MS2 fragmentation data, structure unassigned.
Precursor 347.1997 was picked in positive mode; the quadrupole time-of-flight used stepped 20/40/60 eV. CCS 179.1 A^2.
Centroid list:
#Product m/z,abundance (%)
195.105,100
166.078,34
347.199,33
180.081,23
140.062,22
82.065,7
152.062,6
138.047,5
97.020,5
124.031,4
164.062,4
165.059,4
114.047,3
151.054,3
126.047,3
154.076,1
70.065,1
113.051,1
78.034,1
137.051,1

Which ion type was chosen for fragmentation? [M+H]+
How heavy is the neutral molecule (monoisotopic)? 346.1917
PRECURSOR_FORMULA: C17H24FN6O+
Assign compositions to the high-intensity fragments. 195.105 C9H12FN4+; 166.078 C8H9FN3+; 152.062 C7H7FN3+; 140.062 C6H7FN3+; 82.065 C5H8N+
Which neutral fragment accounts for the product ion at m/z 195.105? C8H12N2O
What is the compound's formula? C17H23FN6O
Ring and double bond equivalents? 9
Structure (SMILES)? Cn1nccc1C1OCCC1CN1CCN(c2ncc(F)cn2)CC1
